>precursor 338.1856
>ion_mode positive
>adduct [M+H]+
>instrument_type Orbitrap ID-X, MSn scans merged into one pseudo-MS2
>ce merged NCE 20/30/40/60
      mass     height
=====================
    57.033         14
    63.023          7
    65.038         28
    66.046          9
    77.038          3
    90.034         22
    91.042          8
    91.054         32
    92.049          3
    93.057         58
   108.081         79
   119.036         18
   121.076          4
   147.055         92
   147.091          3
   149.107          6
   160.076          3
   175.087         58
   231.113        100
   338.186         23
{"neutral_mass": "337.1790", "candidate_formulas": "C15H24ClN7 (+0.5 ppm), C10H21F2N9O2 (-0.9 ppm), C20H23N3O2 (-2.1 ppm), C15H26F3N3S (-4.8 ppm), C14H29Cl2N5 (-5.0 ppm); 16 CHNOPSFCl formulas within 5 ppm", "formula": "C20H23N3O2", "precursor_ion": "C20H24N3O2+", "fragments": "231.113 C13H15N2O2+, 147.055 C8H7N2O+, 108.081 C7H10N+", "groups": "amide, urea, benzene ring", "smiles": "C1Cc2ccc(NC(=O)Nc3cccc(C)c3)cc2N(C(=O)CC)C1"}
